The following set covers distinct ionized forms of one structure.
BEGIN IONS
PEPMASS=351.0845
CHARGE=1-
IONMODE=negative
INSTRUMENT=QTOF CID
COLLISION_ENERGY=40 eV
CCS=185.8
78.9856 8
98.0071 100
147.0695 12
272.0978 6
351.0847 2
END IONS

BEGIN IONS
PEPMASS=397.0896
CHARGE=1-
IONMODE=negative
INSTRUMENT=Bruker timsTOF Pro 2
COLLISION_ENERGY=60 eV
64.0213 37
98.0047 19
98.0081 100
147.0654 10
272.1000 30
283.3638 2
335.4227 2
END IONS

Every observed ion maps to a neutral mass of 352.0918 from 351.0845 as [M-H]-; 352.0914 from 397.0896 as [M+HCOO]-.
Question: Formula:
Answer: C16H20N2O3S2
Question: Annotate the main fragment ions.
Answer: from the [M+HCOO]- precursor, 98.0081 C4H4NS-, 98.0047 C7N-
Question: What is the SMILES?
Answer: N(C(=O)c1cccc(CS(C)(=O)=O)c1)C(C)(C)c1ncc(C)s1
Question: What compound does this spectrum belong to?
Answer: 3-(methanesulfonylmethyl)-N-[2-(5-methyl-1,3-thiazol-2-yl)propan-2-yl]benzamide
